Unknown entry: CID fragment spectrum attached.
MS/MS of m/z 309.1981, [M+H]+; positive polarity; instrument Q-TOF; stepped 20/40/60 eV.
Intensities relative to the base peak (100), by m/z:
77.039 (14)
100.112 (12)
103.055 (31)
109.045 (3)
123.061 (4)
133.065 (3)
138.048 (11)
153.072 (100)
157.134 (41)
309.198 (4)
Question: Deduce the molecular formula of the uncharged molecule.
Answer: C17H25FN2O2
Question: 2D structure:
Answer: COc1cccc(F)c1C(C)NCC(=O)N1CCC(C)CC1
